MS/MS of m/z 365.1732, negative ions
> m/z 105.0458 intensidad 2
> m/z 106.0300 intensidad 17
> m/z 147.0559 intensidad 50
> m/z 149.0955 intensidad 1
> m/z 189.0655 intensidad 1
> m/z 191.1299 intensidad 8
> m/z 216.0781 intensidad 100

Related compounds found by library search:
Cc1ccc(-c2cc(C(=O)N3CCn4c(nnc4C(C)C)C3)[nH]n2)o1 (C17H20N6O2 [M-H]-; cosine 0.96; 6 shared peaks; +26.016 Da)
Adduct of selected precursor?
[M-H]-
Formula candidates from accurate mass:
C19H22N6O2 (+0.1 ppm), C14H22F4N6O (+3.7 ppm), C16H28F2N2O3S (+4.4 ppm); 61 CHNOPSFCl formulas within 10 ppm
Write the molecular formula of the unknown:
C19H22N6O2
Which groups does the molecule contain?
amide; furan; pyrazole
Translate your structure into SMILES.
Cc1ccc(-c2cc(C(=O)N3CCn4c(nnc4C4CCCC4)C3)[nH]n2)o1
Which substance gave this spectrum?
5-{3-cyclopentyl-5H,6H,7H,8H-[1,2,4]triazolo[4,3-a]pyrazine-7-carbonyl}-3-(5-methylfuran-2-yl)-1H-pyrazole
Instrument:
Bruker timsTOF Pro 2
Collision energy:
40 eV
CCS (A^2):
202.8
